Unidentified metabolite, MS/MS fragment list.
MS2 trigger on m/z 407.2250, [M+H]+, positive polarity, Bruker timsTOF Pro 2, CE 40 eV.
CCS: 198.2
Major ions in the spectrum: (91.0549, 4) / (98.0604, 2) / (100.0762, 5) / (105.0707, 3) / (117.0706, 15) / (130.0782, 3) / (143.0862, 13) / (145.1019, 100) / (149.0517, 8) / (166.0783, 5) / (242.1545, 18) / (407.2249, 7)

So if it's [M+H]+, the molecule itself is 407.2250 - 1.0073 = 406.2177 Da.
79 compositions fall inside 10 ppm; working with C24H27FN4O (+2.1 ppm; RDBE 13).
Main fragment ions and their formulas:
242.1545 C16H20NO+, loss of C8H8FN3
166.0783 C8H9FN3+, loss of C16H19NO
149.0517 C8H6FN2+, loss of C16H22N2O
100.0762 C5H10NO+, loss of C19H18FN3
Putative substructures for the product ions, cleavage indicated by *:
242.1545 *C(=O)C1CCN(CC2CCCc3ccccc32)C1
166.0783 *NCc1nc2cc(F)ccc2[nH]1
149.0517 *Cc1nc2cc(F)ccc2[nH]1
100.0762 *C(=O)C1CCN(*)C1
It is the C24H27FN4O compound drawn as O=C(NCc1nc2cc(F)ccc2[nH]1)C1CCN(CC2CCCc3ccccc32)C1.
